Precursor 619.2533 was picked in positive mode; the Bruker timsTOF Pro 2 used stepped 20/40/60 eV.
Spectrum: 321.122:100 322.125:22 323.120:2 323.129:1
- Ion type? [2M+Na]+
- Formula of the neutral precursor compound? C17H18N2O3
- Which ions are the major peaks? 321.122 C17H18N2NaO3+
